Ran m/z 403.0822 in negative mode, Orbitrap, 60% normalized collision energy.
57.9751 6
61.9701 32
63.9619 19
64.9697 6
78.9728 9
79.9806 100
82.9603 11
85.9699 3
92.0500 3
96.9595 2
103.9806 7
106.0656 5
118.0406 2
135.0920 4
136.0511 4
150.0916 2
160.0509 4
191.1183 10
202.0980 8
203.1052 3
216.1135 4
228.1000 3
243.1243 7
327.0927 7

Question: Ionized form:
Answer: [M+Cl]-
Question: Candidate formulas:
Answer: C13H19F3N4O3S (-0.5 ppm), C16H27ClFO2PS (-3.8 ppm), C23H19ClF2 (-4.2 ppm), C13H17ClN8O3 (+4.3 ppm); 59 CHNOPSFCl formulas within 5 ppm
Question: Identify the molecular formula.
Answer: C13H19F3N4O3S
Question: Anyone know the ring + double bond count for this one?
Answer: 5
Question: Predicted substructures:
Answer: amide; sulfonamide; piperidine; pyrazole; trifluoromethyl
Question: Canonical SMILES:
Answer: Cc1nn(CC(F)(F)F)cc1C(=O)N1CCCC(CS(N)(=O)=O)C1
